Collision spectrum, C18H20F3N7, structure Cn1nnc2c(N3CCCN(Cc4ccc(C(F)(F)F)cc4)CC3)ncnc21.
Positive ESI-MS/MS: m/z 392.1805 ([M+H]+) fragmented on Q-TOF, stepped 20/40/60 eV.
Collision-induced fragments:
small peaks | 94.040; 108.056; 120.043; 136.088; 161.083; 179.104; 219.136
mid-size peaks | 109.045 [C7H6F+]; 135.067; 147.067; 163.073; 163.098; 214.084 [C11H11F3N+]
big peaks | 148.075; 159.042 [C8H6F3+]; 191.105; 216.100 [C11H13F3N+]; 392.181 [C18H21F3N7+]
CCS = 183.6
